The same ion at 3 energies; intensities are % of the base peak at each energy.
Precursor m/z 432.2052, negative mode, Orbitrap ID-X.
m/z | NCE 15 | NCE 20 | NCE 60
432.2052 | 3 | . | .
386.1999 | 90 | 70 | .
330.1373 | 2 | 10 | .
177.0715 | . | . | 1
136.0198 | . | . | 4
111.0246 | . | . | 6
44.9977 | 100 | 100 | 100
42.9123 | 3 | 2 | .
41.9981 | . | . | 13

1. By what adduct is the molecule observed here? [M+HCOO]-
2. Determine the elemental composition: C20H26FN5O2
3. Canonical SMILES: CC1(C)CC(NC(=O)N2CCC(Cn3ccnn3)CC2)c2ccc(F)cc2O1
